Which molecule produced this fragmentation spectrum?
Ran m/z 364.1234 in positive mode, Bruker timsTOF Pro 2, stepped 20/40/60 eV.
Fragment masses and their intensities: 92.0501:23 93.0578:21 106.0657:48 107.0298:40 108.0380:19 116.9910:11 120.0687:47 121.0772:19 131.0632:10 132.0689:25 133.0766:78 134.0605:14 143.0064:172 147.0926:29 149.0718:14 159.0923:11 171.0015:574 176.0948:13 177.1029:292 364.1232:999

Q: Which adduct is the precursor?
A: [M+H]+
Q: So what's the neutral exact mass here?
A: 363.1150
Q: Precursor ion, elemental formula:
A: C18H20ClFN3O2+
Q: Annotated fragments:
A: 171.0015 C8H5ClFO+; 143.0064 C7H5ClF+; 120.0687 C7H8N2+
Q: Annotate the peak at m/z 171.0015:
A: C8H5ClFO+
Q: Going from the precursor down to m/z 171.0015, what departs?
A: C10H15N3O
Q: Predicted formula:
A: C18H19ClFN3O2
Q: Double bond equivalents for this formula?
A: 10
Q: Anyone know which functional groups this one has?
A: amide; aniline nitrogen; benzene ring; pyridine; morpholine; aryl fluoride; aryl chloride
Q: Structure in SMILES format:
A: Cc1ccc(C(=O)NCc2cccc(N3CCOCC3)n2)c(F)c1Cl
